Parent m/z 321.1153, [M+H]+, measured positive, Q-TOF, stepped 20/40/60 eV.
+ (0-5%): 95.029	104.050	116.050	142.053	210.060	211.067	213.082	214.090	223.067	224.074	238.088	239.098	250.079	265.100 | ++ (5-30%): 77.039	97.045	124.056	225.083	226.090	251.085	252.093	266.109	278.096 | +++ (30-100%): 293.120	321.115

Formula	C18H13FN4O
Smiles	Cc1cc(F)c2[nH]c(-c3ccc(Oc4cnccn4)cc3)nc2c1
Name	7-fluoro-5-methyl-2-[4-(pyrazin-2-yloxy)phenyl]-1H-1,3-benzodiazole
